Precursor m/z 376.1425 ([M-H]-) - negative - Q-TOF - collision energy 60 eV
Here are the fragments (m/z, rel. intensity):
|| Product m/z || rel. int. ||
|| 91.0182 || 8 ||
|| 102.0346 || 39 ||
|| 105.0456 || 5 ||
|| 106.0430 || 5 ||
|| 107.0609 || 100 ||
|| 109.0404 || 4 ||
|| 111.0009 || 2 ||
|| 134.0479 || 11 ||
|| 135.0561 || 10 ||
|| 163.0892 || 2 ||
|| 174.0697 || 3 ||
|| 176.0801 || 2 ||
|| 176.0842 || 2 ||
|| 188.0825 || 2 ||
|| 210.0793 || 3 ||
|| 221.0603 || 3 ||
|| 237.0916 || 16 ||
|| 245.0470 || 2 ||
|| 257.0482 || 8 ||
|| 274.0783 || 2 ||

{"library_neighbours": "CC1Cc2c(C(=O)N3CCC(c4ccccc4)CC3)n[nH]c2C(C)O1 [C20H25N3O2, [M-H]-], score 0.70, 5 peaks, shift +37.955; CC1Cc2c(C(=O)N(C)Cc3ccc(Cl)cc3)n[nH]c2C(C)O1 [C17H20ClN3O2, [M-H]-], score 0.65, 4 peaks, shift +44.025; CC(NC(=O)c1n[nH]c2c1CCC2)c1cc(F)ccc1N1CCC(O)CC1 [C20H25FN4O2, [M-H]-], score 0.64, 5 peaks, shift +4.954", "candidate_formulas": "C15H28ClF3NO2P (-0.1 ppm), C19H24ClN3O3 (-2.2 ppm), C19H23NO7 (+6.2 ppm), C18H29Cl2NO3 (-7.1 ppm), C19H24ClF4N (-9.4 ppm); 92 CHNOPSFCl formulas within 10 ppm", "formula": "C19H24ClN3O3", "fragments": "257.0482 C14H10ClN2O-; 135.0561 C7H7N2O-; 107.0609 C6H7N2-; 105.0456 C6H5N2-; 102.0346 C7H4N-", "smiles": "c12[nH]nc(C(=O)N(CCCO)Cc3cccc(Cl)c3)c1CC(C)OC2C"}
